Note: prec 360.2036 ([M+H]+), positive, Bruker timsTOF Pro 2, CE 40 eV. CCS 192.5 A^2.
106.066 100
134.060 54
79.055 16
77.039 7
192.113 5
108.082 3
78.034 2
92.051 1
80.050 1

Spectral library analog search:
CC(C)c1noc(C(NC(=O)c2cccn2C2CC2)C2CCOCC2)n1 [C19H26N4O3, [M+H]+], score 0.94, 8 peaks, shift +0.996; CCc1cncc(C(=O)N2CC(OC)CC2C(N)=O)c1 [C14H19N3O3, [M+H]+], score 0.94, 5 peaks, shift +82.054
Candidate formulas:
C17H33Cl2F2N (+1.4 ppm), C18H25N5O3 (+1.6 ppm), C10H29N7O5S (+3.4 ppm), C12H26N9O2P (+4.5 ppm), C12H30ClN5O5 (+7.7 ppm); 40 CHNOPSFCl formulas within 10 ppm
Elemental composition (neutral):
C18H25N5O3
Assigned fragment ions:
192.113 C10H14N3O+; 134.060 C8H8NO+; 108.082 C7H10N+; 106.066 C7H8N+; 79.055 C6H7+; 77.039 C6H5+
Which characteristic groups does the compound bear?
amide; alcohol
Putative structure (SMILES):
Cn1nc(C2CC(O)C(CNC(=O)c3cccn3C3CC3)C2)n(C)c1=O
